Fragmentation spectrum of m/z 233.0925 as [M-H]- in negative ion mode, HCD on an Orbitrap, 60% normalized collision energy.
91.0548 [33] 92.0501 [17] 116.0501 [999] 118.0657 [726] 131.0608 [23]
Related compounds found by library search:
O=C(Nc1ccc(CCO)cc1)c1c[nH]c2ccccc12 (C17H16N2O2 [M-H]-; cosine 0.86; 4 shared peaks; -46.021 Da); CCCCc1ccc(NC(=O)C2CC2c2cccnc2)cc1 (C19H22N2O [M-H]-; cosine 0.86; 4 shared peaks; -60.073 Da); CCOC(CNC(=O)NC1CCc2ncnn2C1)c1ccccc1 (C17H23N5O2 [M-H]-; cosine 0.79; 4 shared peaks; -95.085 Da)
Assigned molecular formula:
C12H14N2O3
Which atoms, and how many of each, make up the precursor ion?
C12H13N2O3-
Major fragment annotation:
118.0657 C8H8N-; 116.0501 C8H6N-
In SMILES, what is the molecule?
CCN1C(=O)CC(C(=O)O)C1c1cccnc1
